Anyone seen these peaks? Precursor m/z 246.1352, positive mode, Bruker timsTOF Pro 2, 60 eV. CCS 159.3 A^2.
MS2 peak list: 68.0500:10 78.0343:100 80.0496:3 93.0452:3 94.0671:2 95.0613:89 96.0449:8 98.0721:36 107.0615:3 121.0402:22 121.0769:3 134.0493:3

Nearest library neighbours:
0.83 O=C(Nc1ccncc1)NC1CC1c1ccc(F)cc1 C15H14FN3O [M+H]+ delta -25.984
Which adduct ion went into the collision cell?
[M+H]+
Calc. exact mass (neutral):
245.1277
Suggest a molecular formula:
C12H15N5O
Best-matching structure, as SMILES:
Cc1nc(C)n(CCC(=O)Nc2cccnc2)n1
